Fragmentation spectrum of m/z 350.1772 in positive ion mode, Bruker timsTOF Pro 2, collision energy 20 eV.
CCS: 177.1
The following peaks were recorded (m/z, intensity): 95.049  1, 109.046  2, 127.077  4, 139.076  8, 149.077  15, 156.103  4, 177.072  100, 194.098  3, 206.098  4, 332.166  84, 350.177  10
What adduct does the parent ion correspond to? [M+H]+. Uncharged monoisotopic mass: 349.1689. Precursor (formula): C19H25FNO4+. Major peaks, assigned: 332.166 C19H23FNO3+; 206.098 C12H13FNO+; 177.072 C11H10FO+; 149.077 C10H10F+; 139.076 C8H11O2+. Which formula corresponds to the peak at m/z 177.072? C11H10FO+. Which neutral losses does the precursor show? H2O (water) to 332.166. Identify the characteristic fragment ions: 109.046 = fluorobenzyl. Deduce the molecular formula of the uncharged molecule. C19H24FNO4. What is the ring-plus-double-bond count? 8. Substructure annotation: carboxylic acid, amide, benzene ring, aryl fluoride. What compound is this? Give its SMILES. C1COCCC1C(CNC(=O)C1(Cc2ccccc2F)CC1)C(=O)O.
